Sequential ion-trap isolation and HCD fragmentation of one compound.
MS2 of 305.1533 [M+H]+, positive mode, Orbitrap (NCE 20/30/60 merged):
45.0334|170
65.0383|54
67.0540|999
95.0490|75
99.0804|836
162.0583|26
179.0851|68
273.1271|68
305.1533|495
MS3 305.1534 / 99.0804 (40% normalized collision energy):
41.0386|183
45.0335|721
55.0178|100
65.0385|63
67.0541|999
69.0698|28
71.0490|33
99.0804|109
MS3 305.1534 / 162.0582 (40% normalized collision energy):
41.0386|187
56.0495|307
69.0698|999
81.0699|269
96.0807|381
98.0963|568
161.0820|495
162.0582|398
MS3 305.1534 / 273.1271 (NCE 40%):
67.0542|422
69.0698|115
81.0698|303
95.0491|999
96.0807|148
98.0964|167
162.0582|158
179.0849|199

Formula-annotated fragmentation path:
C13H25N2O4S+, minus C7H14N2O3S gives C6H11O+
C13H25N2O4S+, minus C7H13NO2 gives C6H12NO2S+
C13H25N2O4S+, minus CH4O gives C12H21N2O3S+
FORMULA: C13H24N2O4S
SMILES: COCC1(C(=O)N2CC(C)C(CS(N)(=O)=O)C2)CCC1
